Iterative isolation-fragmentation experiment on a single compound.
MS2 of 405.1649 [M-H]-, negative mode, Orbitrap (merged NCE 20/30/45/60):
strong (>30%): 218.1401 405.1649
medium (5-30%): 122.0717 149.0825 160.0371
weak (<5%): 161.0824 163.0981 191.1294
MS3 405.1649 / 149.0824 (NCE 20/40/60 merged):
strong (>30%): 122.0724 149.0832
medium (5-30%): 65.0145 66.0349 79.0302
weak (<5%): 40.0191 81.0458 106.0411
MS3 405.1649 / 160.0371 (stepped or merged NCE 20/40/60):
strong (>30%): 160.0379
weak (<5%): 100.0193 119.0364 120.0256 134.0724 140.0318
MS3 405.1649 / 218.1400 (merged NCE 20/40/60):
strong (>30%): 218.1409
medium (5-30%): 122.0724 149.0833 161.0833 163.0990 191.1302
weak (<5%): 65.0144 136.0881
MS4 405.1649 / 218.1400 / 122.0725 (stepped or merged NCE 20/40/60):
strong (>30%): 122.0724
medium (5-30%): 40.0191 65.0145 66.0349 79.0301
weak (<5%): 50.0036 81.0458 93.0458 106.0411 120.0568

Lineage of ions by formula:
C19H20F3N6O-, minus C12H11F3N2O gives C7H9N4-
C19H20F3N6O-, minus C12H15N5O gives C7H5F3N-
C19H20F3N6O-, minus C8H4F3NO gives C11H16N5-, minus C5H8N2 gives C6H8N3-
Formula	C19H21F3N6O
Smiles	CC1CN=C2C=C(N3CCN(C(=O)Nc4ccc(C(F)(F)F)cc4)CC3)N=CN21
Name	4-{3-METHYL-2H,3H-IMIDAZO[1,2-C]PYRIMIDIN-7-YL}-N-[4-(TRIFLUOROMETHYL)PHENYL]PIPERAZINE-1-CARBOXAMIDE
